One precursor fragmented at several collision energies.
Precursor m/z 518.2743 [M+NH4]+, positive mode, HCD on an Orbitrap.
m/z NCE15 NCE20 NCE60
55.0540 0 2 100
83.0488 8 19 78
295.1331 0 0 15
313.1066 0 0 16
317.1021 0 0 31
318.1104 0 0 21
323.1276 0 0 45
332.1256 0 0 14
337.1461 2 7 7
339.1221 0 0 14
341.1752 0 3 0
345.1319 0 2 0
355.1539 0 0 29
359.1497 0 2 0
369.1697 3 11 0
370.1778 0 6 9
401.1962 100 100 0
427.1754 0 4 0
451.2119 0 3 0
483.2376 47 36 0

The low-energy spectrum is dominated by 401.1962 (C23H29O6+), the high-energy spectrum by 55.0540 (C4H7+).
MolecularFormula:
C28H36O8
So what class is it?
Tannins
Candidate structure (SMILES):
CC=C(C)C(=O)Oc1c(OC)c(OC)cc2c1-c1c(cc(OC)c(OC)c1OC)CC(C)(O)C(C)C2
What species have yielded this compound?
Schisandra chinensis
